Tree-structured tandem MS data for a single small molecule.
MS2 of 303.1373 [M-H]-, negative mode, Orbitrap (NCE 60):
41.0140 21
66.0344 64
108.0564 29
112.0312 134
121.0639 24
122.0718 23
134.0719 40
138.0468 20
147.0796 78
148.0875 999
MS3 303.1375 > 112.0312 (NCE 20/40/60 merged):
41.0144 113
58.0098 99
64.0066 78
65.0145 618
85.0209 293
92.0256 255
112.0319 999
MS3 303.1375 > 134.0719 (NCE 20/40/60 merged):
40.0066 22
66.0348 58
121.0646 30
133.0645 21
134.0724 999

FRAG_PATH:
C14H16FN6O- -(C10H13N3O)-> C4H3FN3-
C14H16FN6O- -(C7H8FN3O)-> C7H8N3-
{"formula": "C14H17FN6O", "smiles": "Fc1cnc(NCC2CCC(c3nc(C4CC4)n[nH]3)O2)nc1", "name": "N-{[(2R,5S)-5-(3-cyclopropyl-1H-1,2,4-triazol-5-yl)oxolan-2-yl]methyl}-5-fluoropyrimidin-2-amine"}
